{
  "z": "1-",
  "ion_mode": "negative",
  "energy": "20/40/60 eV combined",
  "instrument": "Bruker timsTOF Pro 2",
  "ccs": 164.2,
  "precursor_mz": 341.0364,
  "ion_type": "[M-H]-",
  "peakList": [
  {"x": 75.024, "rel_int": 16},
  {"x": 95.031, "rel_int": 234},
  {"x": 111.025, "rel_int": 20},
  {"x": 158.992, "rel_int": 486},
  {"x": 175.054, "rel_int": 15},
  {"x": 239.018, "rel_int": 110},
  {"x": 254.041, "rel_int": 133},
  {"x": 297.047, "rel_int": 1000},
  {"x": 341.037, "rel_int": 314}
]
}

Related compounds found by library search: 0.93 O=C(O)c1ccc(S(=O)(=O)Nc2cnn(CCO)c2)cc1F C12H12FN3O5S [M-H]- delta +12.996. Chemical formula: C12H11FN4O5S. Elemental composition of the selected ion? C12H10FN4O5S-. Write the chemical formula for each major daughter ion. 297.047 C11H10FN4O3S-; 158.992 C6H4FO2S-; 95.031 C6H4F-. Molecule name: 3-{[1-(carbamoylmethyl)-1H-pyrazol-4-yl]sulfamoyl}-5-fluorobenzoic acid. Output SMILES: NC(=O)Cn1cc(NS(=O)(=O)c2cc(F)cc(C(=O)O)c2)cn1.
